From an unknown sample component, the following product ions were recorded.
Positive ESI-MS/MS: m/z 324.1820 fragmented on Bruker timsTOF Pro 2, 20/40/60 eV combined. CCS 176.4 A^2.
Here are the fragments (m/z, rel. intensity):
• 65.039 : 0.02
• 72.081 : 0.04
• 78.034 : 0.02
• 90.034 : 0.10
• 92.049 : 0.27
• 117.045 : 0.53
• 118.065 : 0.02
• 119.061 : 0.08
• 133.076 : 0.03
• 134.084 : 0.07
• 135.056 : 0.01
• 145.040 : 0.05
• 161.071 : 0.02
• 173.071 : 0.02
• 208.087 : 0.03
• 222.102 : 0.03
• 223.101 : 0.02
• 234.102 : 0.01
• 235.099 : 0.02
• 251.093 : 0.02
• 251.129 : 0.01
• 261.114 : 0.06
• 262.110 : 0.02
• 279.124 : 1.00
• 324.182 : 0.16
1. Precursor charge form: [M+H]+
2. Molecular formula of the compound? C18H21N5O
3. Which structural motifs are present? amide; tertiary amine; nitrile; pyridine
4. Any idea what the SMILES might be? Cc1nc(C(=O)N(CCN(C)C)Cc2ccccn2)ccc1C#N
5. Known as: 5-cyano-N-[2-(dimethylamino)ethyl]-6-methyl-N-[(pyridin-2-yl)methyl]pyridine-2-carboxamide
